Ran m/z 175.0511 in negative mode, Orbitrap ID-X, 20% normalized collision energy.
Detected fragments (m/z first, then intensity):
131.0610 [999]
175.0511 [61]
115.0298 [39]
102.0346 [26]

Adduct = [M-H]-
Neutral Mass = 176.0586
Precursor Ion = C9H7N2O2-
Formula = C9H8N2O2
Smiles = Cn1nc2ccccc2c1C(=O)O
